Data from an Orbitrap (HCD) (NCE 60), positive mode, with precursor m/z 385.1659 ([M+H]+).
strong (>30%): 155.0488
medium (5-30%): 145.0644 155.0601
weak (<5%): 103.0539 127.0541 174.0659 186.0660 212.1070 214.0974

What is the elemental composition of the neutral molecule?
C23H20N4O2
Major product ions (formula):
155.0488 C11H7O+
Output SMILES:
O=C(NCCCn1nc(-c2ccncc2)ccc1=O)c1ccc2ccccc2c1
